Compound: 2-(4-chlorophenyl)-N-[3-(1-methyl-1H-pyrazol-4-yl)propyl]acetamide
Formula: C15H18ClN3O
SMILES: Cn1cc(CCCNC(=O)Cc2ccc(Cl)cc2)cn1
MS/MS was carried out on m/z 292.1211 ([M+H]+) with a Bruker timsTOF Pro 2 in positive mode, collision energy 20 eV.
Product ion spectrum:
95.0610	6
123.0923	12
125.0157	11
140.1188	100
210.0688	2
292.1219	95
